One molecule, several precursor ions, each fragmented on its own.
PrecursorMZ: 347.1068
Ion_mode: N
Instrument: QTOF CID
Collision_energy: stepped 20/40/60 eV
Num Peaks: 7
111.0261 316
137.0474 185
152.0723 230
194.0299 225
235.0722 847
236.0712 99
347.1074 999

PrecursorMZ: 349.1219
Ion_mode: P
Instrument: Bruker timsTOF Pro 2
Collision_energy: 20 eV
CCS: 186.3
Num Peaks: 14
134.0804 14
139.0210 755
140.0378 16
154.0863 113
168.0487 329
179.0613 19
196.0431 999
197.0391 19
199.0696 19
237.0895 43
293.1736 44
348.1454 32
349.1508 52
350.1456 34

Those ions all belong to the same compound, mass 348.1141 from 347.1068 as [M-H]-; 348.1146 from 349.1219 as [M+H]+.
1. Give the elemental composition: C17H20N2O4S
2. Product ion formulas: from the [M+H]+ precursor, 196.0431 C9H10NO2S+; 168.0487 C8H10NOS+; 154.0863 C8H12NO2+; 139.0210 C7H7OS+
3. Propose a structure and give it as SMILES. s1c(C(=O)NCC(=O)Nc2cc(OC)cc(OC)c2)cc(C)c1C
